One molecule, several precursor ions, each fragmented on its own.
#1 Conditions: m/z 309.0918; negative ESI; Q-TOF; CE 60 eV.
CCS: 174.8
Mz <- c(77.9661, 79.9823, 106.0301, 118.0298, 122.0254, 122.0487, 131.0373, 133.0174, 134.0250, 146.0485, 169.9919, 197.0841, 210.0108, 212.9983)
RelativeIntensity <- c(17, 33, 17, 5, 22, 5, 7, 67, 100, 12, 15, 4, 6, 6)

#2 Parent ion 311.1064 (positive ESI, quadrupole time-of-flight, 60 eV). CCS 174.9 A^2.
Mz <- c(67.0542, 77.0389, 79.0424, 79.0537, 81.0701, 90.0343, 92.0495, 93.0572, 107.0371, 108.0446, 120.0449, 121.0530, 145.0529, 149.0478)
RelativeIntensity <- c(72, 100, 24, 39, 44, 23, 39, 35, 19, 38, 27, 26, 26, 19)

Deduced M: 310.0991 from 309.0918 as [M-H]-, 310.0991 from 311.1064 as [M+H]+.
Formula: C14H18N2O4S
Fragments: from the [M-H]- precursor, 210.0108 C8H6N2O3S-, 169.9919 C6H4NO3S-, 131.0373 C8H5NO-, 79.9823 H2NO2S-, 77.9661 NO2S-
Smiles: COc1ccc(S(N)(=O)=O)cc1NC(=O)CC1C=CCC1
